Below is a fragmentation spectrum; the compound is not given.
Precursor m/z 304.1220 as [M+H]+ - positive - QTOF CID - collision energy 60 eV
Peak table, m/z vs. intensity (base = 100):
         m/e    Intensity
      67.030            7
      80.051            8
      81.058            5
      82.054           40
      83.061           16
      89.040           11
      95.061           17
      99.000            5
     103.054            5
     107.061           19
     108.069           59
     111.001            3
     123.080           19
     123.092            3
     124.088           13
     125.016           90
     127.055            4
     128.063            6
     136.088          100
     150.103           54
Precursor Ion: C16H19ClN3O+
Diagnostic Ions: 125.016 = chlorobenzyl
Formula: C16H18ClN3O
Rdbe: 9
Groups: alcohol; benzene ring; pyrrolidine; pyrimidine; aryl chloride
Smiles: Cc1cc(N2CCC(O)C2c2ccc(Cl)cc2)nc(C)n1
